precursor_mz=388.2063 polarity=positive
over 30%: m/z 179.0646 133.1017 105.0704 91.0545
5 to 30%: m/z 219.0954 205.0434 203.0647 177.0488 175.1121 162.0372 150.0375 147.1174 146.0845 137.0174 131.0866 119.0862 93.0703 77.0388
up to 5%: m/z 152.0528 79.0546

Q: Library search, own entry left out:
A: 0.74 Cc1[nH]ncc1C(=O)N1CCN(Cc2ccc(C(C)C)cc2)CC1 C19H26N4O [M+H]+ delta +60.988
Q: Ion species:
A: [M+NH4]+
Q: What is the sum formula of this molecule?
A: C21H26N2O2S
Q: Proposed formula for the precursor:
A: C21H30N3O2S+
Q: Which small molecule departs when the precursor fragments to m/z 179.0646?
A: C12H19NO2
Q: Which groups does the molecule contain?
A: amide, alcohol, nitrile, thiophene
Q: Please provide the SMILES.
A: C1CCCc2sc(NC(=O)CC34CC5CC(CC(O)(C5)C3)C4)c(C#N)c21
Q: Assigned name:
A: N-(3-cyano-4,5,6,7-tetrahydro-1-benzothiophen-2-yl)-2-(3-hydroxyadamantan-1-yl)acetamide
Q: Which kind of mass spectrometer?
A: Bruker timsTOF Pro 2
Q: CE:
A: 60 eV
Q: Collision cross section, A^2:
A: 198.6
